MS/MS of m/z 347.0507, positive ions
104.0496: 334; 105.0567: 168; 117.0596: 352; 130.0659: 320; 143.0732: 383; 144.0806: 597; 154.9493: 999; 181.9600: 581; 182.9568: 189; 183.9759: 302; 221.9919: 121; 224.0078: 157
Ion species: [M+H]+. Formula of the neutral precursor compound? C15H15BrN4O. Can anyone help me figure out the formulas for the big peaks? 183.9759 C7H7BrN+, 181.9600 C7H5BrN+, 154.9493 C6H4Br+, 144.0806 C10H10N+, 143.0732 C10H9N+, 130.0659 C9H8N+, 105.0567 C7H7N+, 104.0496 C7H6N+. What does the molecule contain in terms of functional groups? amide; aniline nitrogen; benzene ring; pyrrolidine; aryl bromide. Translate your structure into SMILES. O=C(NC1CCN(c2ccc(Br)cc2)C1)c1ccnnc1. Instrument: Bruker timsTOF Pro 2. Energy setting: 60 eV. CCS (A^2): 178.7.
